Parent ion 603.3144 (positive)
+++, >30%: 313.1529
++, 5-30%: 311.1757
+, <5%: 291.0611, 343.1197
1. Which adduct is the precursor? [2M+Na]+
2. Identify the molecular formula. C16H22N2O3
3. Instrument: Bruker timsTOF Pro 2
4. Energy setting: stepped 20/40/60 eV
5. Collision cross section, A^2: 249.0
